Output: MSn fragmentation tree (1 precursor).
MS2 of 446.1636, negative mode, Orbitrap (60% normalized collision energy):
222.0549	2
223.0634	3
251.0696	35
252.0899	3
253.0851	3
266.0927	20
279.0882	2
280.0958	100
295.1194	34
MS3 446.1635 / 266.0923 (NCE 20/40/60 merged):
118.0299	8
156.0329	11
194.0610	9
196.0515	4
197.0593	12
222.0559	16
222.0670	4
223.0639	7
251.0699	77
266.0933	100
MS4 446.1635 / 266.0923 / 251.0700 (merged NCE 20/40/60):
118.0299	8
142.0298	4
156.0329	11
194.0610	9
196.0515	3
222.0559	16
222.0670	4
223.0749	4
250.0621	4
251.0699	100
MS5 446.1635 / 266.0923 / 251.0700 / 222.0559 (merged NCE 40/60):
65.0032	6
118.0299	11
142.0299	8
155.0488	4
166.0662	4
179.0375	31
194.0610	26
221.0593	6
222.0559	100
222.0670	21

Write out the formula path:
C24H21FN5O3-, minus C9H9FN2O gives C15H12N3O2-, minus CH3 gives C14H9N3O2-, minus HN2 gives C14H8NO2-
ADDUCT	[M-H]-
FORMULA	C24H22FN5O3
SMILES	COc1ccc(-c2cc3nc4c(c(=O)n3[nH]2)CN(C(=O)NCc2cccc(F)c2)CC4)cc1
